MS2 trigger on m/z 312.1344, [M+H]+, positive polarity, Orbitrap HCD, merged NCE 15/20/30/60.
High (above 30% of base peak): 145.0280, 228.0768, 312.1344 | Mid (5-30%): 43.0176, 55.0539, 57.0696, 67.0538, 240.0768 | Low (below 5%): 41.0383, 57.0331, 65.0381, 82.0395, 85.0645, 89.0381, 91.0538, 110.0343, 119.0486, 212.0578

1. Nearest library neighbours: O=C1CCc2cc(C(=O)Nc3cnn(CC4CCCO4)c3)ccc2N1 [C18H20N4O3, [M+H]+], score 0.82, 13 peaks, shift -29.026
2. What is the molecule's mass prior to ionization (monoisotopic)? 311.1270
3. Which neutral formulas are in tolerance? C8H19FN7O3P (+0.1 ppm), C17H17N3O3 (+0.4 ppm), C10H23ClN5O2P (-2.1 ppm); 19 CHNOPSFCl formulas within 5 ppm
4. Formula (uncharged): C17H17N3O3
5. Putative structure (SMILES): O=C(Nc1cnn(C2CCOCC2)c1)c1cc2ccccc2o1
